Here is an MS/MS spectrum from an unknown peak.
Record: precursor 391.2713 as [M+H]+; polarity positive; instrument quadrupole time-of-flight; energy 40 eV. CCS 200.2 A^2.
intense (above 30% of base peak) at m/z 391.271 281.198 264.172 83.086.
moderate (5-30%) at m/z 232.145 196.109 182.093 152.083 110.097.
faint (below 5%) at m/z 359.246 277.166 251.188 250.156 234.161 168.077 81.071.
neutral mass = 390.2631
precursor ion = C21H35N4O3+
fragments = 281.198 C14H25N4O2+; 264.172 C14H22N3O2+; 83.086 C6H11+
formula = C21H34N4O3
rdbe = 7
groups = amide; methoxy; aniline nitrogen; piperidine; pyrimidine
smiles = COCc1nc(OC)cc(N2CCC(C(C)NC(=O)C3(C)CCCC3)CC2)n1
